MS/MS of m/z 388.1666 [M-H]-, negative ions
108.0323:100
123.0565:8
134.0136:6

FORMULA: C23H23N3O3
RDBE: 14
SMILES: Cn1cc(NC(=O)C(=O)NC(CCc2ccccc2)c2ccccc2)ccc1=O
INSTRUMENT: Bruker timsTOF Pro 2
COLLISION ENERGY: 60 eV
CCS: 226.4
